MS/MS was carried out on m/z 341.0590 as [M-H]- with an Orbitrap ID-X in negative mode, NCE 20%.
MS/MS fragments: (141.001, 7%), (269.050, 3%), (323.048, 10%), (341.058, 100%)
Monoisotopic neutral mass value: 342.0674
Empirical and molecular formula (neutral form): C17H14N2O4S
Substructure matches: amide, aniline nitrogen, sulfonamide, benzene ring, alkyne
Any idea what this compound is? oxamflatin
Enter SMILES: O=C(C=CC#Cc1cccc(NS(=O)(=O)c2ccccc2)c1)NO
